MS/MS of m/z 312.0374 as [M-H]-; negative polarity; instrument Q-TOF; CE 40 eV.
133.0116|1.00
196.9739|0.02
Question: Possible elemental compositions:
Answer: C12H13FN3O2PS (-1.1 ppm), C13H15NO4S2 (+1.4 ppm), C6H15F3N3O4PS (-8.4 ppm), C9H17ClN3O3PS (+9.6 ppm); 68 CHNOPSFCl formulas within 10 ppm
Question: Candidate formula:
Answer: C13H15NO4S2
Question: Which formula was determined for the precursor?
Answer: C13H14NO4S2-
Question: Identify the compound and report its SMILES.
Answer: CCCN(CC(=O)O)S(=O)(=O)c1csc2ccccc12
